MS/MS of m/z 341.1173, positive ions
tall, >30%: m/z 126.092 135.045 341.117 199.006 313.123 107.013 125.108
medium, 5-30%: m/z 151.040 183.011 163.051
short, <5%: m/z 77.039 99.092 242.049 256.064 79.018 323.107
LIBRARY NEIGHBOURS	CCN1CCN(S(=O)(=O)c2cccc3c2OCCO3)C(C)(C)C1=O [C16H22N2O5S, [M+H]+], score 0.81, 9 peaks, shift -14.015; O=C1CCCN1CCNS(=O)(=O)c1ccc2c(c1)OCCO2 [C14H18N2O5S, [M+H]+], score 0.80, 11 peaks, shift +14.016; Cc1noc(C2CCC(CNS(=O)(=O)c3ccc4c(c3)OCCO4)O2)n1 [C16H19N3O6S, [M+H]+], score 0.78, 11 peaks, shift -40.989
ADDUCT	[M+H]+
FORMULA	C15H20N2O5S
DIAGNOSTIC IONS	77.039 = phenyl
SMILES	CN1CCN(S(=O)(=O)c2ccc3c(c2)OCCO3)C(C)(C)C1=O
INSTRUMENT	Bruker timsTOF Pro 2
COLLISION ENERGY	stepped 20/40/60 eV
CCS	174.8
